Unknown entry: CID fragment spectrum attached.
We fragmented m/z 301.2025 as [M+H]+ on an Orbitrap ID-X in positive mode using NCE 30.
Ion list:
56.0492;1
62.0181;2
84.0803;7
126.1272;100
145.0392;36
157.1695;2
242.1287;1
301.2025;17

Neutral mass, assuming [M+H]+: 301.2025 - 1.0073 = 300.1952 Da.
Searched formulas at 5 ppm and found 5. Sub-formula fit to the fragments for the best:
C17H24N4O +0.7 ppm, 99%
C14H25FN4O2 -3.1 ppm, 75%
C15H29N2O2P -4.8 ppm, 75%
Preferred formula C17H24N4O -- +0.7 ppm, RDBE 8, strongest fragment support.
Observed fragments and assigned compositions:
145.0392 C8H5N2O+, loss of C9H20N2
126.1272 C8H16N+, loss of C9H9N3O
84.0803 C5H10N+, loss of C12H15N3O; tetrahydropyridinium (piperidine type)
Q: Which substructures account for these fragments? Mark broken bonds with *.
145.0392 *C(=O)c1cnc2[nH]ccc2c1
126.1272 *C1CCN(C(C)C)CC1
We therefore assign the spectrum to CC(C)N1CCC(N(C)C(=O)c2cnc3[nH]ccc3c2)CC1, a compound of formula C17H24N4O.
